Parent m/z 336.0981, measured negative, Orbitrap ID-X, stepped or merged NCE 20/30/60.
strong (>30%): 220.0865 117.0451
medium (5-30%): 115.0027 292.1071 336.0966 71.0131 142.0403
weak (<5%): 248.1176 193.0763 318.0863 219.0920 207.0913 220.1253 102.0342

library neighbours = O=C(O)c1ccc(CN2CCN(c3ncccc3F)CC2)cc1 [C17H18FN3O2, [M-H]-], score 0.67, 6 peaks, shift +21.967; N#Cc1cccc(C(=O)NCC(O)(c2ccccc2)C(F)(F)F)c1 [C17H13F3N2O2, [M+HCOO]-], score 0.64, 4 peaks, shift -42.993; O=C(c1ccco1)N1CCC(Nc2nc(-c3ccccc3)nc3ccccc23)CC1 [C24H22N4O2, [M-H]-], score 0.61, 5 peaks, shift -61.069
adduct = [M-H]-
neutral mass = 337.1063
candidate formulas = C16H17F2N3OS (-2.0 ppm), C10H16F5N3O4 (-2.1 ppm), C18H15N3O4 (-2.6 ppm), C8H19ClF3N7S (-2.8 ppm), C12H20ClN3O6 (+3.9 ppm); 35 CHNOPSFCl formulas within 5 ppm
formula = C18H15N3O4
fragments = 292.1071 C17H14N3O2-, 220.0865 C14H10N3-, 142.0403 C8H4N3-, 115.0027 C4H3O4-, 71.0131 C3H3O2-
smiles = O=C(O)CC(Nc1nc(-c2ccccc2)nc2ccccc12)C(=O)O
